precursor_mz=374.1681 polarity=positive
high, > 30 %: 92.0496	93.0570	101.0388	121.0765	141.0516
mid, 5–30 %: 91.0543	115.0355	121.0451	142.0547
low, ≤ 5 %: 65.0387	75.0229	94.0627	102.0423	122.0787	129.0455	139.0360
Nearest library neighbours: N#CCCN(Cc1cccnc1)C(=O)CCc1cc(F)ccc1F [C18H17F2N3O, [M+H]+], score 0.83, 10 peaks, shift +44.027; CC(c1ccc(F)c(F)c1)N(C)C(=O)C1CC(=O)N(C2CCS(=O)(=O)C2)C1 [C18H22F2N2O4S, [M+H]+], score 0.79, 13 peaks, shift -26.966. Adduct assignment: [M+H]+. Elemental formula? C20H21F2N3O2. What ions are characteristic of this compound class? 91.0543 = benzyl/tropylium. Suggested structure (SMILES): C(c1ccccn1)N1CC(C(=O)N(C)C(C)c2ccc(F)c(F)c2)CC1=O. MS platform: Bruker timsTOF Pro 2. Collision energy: 60 eV. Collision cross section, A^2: 185.8.
